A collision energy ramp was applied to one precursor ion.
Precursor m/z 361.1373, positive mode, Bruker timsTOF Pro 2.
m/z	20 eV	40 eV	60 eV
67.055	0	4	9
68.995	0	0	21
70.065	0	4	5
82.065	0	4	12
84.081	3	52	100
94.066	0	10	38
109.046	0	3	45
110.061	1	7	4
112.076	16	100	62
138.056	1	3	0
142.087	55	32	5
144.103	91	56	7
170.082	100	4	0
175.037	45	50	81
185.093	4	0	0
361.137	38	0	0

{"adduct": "[M+H]+", "fragments": "175.037 C8H6F3O+, 144.103 C7H14NO2+, 142.087 C7H12NO2+, 112.076 C6H10NO+, 84.081 C5H10N+, 82.065 C5H8N+, 68.995 CF3+", "formula": "C16H19F3N2O4", "smiles": "C(=O)(NCc1ccc(OC(F)(F)F)cc1)N1CCC(C(=O)OC)CC1"}
